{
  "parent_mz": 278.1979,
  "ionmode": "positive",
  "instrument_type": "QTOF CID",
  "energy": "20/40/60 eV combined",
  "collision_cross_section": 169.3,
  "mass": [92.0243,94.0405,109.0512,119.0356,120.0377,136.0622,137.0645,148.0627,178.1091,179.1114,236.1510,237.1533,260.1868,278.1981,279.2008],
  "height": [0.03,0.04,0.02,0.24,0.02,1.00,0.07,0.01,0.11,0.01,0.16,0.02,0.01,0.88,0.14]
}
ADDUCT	[M+H]+
CANDIDATE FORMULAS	C14H23N5O (+1.3 ppm), C14H31NS2 (+3.0 ppm), C13H28ClN3O (-5.3 ppm); 6 CHNOPSFCl formulas within 10 ppm
FORMULA	C14H23N5O
FRAGMENTS	236.1510 C11H18N5O+; 136.0622 C5H6N5+; 119.0356 C5H3N4+
DIAGNOSTIC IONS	136.0622 = protonated adenine
GROUPS	alcohol, imidazole, pyrimidine
SMILES	CCC(O)(CC)Cn1cnc2c(NC(C)C)ncnc21
